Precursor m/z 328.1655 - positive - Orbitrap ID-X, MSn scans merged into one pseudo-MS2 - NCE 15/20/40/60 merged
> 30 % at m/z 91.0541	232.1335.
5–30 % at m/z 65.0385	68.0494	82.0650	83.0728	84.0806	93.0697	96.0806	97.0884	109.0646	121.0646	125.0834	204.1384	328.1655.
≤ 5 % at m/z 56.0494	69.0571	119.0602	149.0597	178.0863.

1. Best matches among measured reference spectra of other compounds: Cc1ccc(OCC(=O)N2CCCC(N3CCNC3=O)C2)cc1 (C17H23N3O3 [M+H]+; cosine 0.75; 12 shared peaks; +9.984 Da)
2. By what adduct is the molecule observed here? [M+H]+
3. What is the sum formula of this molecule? C18H21N3O3
4. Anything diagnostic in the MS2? 84.0806 = tetrahydropyridinium (piperidine type)
5. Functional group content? amide; benzene ring; piperidine; pyrimidine
6. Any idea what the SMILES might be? Cc1ccccc1OCC(=O)N1CCCC(Oc2ccncn2)C1
